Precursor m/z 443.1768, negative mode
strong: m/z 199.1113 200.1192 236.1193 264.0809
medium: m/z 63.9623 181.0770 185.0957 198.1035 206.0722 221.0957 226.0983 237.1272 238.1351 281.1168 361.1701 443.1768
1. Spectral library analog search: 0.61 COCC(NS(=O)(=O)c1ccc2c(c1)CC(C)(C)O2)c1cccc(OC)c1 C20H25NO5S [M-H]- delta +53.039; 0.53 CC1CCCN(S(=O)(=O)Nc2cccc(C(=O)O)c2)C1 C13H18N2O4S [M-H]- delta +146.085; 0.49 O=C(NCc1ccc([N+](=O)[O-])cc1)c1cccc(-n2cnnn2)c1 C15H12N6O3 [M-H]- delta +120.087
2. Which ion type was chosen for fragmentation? [M-H]-
3. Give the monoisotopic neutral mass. 444.1831
4. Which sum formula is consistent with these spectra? C22H28N4O4S
5. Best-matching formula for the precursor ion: C22H27N4O4S-
6. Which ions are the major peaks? 264.0809 C12H14N3O2S-; 236.1193 C15H14N3-; 200.1192 C12H14N3-
7. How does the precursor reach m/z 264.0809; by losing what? C10H13NO2
8. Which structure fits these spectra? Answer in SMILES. CCc1nn2c(c1-c1ccc(C)c(S(=O)(=O)N3CCCCCC3)c1)NC(=O)CCC2=O
9. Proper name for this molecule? 3-[3-(AZEPANE-1-SULFONYL)-4-METHYLPHENYL]-2-ETHYL-4H,5H,6H,7H,8H-PYRAZOLO[1,5-A][1,3]DIAZEPINE-5,8-DIONE
10. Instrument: Orbitrap ID-X, MSn scans merged into one pseudo-MS2
11. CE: merged NCE 20/40/60
